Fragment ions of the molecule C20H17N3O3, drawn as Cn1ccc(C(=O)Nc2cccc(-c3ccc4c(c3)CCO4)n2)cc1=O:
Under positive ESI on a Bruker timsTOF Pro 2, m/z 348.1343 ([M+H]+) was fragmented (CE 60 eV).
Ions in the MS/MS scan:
[80.0498,100]
[196.0766,99]
[167.0734,85]
[141.0709,83]
[153.0575,54]
[151.0550,53]
[168.0806,47]
[170.0604,44]
Collision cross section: 189.4
